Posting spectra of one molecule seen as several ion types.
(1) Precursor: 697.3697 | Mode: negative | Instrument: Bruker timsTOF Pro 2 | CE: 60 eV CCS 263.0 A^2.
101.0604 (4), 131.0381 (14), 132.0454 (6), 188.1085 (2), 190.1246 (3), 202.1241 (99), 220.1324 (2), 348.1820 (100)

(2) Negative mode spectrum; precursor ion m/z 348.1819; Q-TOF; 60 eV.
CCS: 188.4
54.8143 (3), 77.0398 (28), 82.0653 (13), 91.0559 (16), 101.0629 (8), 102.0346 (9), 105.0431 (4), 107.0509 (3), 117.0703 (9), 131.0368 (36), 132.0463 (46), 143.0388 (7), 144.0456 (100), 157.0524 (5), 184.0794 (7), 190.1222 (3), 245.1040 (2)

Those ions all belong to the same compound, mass 349.1885 from 697.3697 as [2M-H]-; 349.1892 from 348.1819 as [M-H]-.
Which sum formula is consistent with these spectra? C19H27NO5. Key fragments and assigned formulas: from the [M-H]- precursor, 144.0456 C9H6NO-, 132.0463 C8H6NO-, 91.0559 C7H7-, 82.0653 C5H8N-, 77.0398 C6H5-. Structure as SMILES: CC(C)CC(NC(=O)c1ccccc1COC1CCOCC1)C(=O)O.
